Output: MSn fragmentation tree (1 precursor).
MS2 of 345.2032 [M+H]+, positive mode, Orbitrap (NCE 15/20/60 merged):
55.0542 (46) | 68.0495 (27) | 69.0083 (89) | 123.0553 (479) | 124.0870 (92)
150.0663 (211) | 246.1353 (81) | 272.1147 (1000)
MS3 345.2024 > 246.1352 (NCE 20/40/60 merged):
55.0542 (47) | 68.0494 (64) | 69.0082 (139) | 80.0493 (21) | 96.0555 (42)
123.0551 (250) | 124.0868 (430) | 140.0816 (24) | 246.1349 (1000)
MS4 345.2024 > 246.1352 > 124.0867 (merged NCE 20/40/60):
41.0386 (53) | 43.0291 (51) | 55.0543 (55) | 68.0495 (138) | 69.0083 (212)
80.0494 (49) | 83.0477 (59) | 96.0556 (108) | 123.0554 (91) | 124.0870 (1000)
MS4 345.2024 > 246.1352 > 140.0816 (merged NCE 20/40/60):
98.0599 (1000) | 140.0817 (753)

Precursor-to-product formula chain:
C17H25N6O2+ -(C5H9NO)-> C12H16N5O+ -(C6H6N2O)-> C6H10N3+
Provide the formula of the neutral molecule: C17H24N6O2. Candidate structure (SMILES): Cc1nc(-n2nc(C3CC3)cc2NC(=O)NC(C)(C)C)[nH]c(=O)c1C.
